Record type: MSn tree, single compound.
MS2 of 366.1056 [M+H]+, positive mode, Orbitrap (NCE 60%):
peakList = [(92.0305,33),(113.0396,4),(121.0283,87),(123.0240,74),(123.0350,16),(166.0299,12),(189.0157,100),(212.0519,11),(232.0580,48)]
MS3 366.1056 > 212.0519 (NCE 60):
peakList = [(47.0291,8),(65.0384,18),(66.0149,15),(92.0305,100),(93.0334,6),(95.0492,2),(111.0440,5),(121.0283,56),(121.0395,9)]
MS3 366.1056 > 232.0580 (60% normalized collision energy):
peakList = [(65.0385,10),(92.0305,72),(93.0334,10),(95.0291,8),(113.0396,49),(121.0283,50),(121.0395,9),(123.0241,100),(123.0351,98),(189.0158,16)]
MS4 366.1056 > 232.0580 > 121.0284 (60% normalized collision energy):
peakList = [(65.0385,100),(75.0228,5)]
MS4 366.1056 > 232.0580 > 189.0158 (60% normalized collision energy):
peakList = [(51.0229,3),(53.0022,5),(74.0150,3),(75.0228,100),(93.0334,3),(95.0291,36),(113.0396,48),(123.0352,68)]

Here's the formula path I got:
C17H15F3N3O3+ -(C7H7FN2O)-> C10H8F2NO2+
C17H15F3N3O3+ -(C7H6N2O)-> C10H9F3NO2+ -(C3H4F3N)-> C7H5O2+
C17H15F3N3O3+ -(C7H6N2O)-> C10H9F3NO2+ -(C2H5N)-> C8H4F3O2+
formula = C17H14F3N3O3
smiles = O=C(NCCn1cc(-c2ccco2)cn1)c1ccccc1OC(F)(F)F
